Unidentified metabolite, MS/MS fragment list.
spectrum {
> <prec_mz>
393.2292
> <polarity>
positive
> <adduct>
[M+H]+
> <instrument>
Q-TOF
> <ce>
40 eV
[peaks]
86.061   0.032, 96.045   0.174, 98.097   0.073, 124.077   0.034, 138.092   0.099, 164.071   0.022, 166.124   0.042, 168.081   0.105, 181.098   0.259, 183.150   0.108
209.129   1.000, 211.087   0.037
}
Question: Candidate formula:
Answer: C23H28N4O2
Question: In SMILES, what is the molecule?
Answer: O=C(NCc1cccc(-c2cccnc2)c1)N1CCCC(N2CCCC2=O)CC1
